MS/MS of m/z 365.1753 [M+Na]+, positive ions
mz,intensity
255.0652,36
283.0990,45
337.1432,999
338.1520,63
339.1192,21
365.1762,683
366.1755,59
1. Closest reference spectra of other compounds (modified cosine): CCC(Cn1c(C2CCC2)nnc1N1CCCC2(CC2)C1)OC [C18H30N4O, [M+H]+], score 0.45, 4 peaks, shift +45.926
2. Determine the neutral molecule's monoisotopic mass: 342.1856
3. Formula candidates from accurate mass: C19H23FN4O (+1.4 ppm), C9H21F3N10O (+2.6 ppm), C15H29ClF2N2O2 (-7.3 ppm); 43 CHNOPSFCl formulas within 10 ppm
4. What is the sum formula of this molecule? C19H23FN4O
5. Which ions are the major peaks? 338.1520 C17H20FN4NaO+, 337.1432 C17H19FN4NaO+, 283.0990 C15H12FN4O+, 255.0652 C11H9FN4NaO+
6. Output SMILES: O=C(Nc1ncn(C2CCCCC2)n1)C1(c2cccc(F)c2)CCC1
7. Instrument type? Bruker timsTOF Pro 2
8. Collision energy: 40 eV
9. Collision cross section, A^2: 200.1
